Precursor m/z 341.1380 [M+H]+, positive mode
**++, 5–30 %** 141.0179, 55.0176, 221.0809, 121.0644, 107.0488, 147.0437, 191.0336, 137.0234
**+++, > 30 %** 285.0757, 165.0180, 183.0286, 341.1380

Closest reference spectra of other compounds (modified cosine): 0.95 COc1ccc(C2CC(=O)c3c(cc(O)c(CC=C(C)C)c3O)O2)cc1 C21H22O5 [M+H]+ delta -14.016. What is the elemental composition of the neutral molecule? C20H20O5. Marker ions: 107.0488 = hydroxybenzyl. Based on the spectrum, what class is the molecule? Flavonoids. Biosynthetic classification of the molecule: Shikimates and Phenylpropanoids > Flavonoids. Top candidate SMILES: CC(C)=CCc1c(O)cc(O)c2c1OC(c1ccc(O)cc1)CC2=O. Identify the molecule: 8-Prenylnaringenin. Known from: Humulus lupulus, Sophora tomentosa, among others. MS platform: Orbitrap ID-X. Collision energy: stepped or merged NCE 20/30/60.
